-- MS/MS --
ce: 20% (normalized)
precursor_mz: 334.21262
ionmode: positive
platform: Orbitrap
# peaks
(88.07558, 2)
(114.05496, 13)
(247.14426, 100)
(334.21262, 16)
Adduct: [M+H]+
Candidate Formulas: C18H27N3O3 (+0.3 ppm), C15H28FN3O4 (-3.1 ppm), C12H28N7O2P (+3.4 ppm), C13H27F4N3O2 (+4.2 ppm); 9 CHNOPSFCl formulas within 5 ppm
Formula: C18H27N3O3
Fragments: 247.14426 C14H19N2O2+, 114.05496 C5H8NO2+
Rdbe: 7
Groups: tertiary amine; urea; benzene ring; morpholine
Smiles: Cc1cccc(C(CNC(=O)N2CCOCC2)N2CCOCC2)c1
